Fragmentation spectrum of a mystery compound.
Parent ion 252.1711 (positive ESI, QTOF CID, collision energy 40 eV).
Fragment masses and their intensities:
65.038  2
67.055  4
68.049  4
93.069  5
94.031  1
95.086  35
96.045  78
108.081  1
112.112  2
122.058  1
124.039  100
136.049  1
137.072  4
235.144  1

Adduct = [M+H]+
Neutral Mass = 251.1634
Precursor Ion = C13H22N3O2+
Fragments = 137.072 C7H9N2O+; 124.039 C6H6NO2+; 96.045 C5H6NO+; 95.086 C7H11+; 93.069 C7H9+
Formula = C13H21N3O2
Groups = amide; primary amine
Smiles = NCC(NC(=O)CCc1ccon1)C1CCCC1
